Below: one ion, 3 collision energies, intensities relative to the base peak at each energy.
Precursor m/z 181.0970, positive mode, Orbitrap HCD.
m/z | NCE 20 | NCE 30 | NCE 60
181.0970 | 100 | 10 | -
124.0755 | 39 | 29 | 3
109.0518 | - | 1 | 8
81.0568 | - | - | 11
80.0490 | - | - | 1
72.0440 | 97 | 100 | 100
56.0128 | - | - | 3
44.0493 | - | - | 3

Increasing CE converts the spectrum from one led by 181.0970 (C9H13N2O2+) to one led by 72.0440 (C3H6NO+).
ADDUCT	[M]+
FRAGMENTS	81.0568 C5H7N+; 72.0440 C3H6NO+
FORMULA	C9H13N2O2+
CLASS	Pyridines and derivatives / Methylpyridines
SMILES	CN(C)C(=O)Oc1ccc[n+](C)c1
NAME	pyridostigmine
